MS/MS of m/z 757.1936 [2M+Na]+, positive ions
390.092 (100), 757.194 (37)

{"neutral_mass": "367.1024", "formula": "C16H21N3O3S2", "instrument": "Bruker timsTOF Pro 2", "collision_energy": "20 eV", "ccs": "266.3"}
